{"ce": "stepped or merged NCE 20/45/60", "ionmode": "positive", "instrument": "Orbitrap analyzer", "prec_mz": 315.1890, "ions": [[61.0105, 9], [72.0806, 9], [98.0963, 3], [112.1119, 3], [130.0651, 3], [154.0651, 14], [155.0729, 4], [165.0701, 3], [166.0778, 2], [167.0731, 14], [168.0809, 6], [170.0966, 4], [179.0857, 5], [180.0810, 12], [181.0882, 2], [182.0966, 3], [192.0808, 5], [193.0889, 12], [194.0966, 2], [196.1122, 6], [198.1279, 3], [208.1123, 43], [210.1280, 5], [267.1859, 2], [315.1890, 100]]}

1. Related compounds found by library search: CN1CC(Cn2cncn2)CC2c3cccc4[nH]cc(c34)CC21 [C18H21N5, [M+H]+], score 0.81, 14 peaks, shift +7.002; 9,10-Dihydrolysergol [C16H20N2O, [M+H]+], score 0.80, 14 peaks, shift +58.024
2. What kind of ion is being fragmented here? [M+H]+
3. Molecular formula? C19H26N2S
4. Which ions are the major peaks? 208.1123 C15H14N+, 193.0889 C14H11N+, 180.0810 C13H10N+, 167.0731 C12H9N+, 154.0651 C11H8N+
5. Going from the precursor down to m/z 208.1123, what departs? C4H13NS
6. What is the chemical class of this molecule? Quinolines and derivatives / Indoloquinolines
7. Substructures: tertiary amine, thioether, benzene ring, indole, piperidine
8. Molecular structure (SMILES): CCCN1CC(CSC)CC2c3cccc4[nH]cc(c34)CC21
9. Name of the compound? pergolide
